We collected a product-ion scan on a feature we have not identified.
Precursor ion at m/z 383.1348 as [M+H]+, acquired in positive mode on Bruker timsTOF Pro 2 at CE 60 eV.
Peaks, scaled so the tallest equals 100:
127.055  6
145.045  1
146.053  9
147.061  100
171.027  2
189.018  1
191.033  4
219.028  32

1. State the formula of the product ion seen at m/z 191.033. C11H8FS+
2. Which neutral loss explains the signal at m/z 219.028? C8H12N4
3. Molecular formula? C20H19FN4OS
4. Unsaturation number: 13
5. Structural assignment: Cc1cc(C(=O)N2CCN(c3cnccn3)CC2)sc1-c1ccc(F)cc1
